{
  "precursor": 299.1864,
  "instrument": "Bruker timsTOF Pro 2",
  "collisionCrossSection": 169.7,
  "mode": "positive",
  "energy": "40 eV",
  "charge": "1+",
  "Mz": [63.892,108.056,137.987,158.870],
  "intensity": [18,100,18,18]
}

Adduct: [M+H]+
Formula: C17H22N4O
Smiles: c1(NCC2OCCN(CC)C2c2ccccc2)cnccn1
